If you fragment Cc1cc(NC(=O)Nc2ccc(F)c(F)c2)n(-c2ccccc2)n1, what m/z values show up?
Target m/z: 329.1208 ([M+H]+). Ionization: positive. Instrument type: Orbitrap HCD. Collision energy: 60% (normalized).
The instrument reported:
92.0495 <14>
106.0651 <94>
116.0495 <18>
117.0573 <16>
130.0652 <16>
131.0604 <37>
132.0444 <14>
133.0760 <61>
157.0761 <14>
159.0553 <23>
174.1028 <43>
200.0820 <100>
